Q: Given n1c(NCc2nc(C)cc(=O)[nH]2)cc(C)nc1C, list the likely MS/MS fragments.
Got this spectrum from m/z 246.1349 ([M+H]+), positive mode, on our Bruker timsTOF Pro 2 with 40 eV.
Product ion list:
strong (>30%): 136.088
medium (5-30%): 95.061 107.061 124.063 146.072 163.099 188.083 246.136
weak (<5%): 84.045 96.045 109.077 111.056 122.073 123.056 124.088 164.083 187.098 189.081 229.110
